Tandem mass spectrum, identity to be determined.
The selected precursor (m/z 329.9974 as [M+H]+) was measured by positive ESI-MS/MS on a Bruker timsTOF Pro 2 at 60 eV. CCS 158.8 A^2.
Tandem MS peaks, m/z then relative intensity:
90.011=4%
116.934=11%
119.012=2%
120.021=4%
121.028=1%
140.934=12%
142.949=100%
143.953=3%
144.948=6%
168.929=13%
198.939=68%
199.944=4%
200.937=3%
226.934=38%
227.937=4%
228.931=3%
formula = C12H12BrNO5
smiles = CC(CC(=O)O)NC(=O)c1cc2c(cc1Br)OCO2
name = 3-[(6-bromo-1,3-dioxaindan-5-yl)formamido]butanoic acid
